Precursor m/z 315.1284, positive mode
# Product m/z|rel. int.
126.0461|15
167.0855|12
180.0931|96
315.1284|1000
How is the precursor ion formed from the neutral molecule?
[M+H]+
Give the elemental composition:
C13H19FN4O2S
Annotate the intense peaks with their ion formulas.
180.0931 C9H11FN3+
Structure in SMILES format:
c1ncnc(N2CCCC(N(C)S(=O)(=O)C3CC3)C2)c1F
MS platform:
Orbitrap ID-X
Collision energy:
NCE 20%
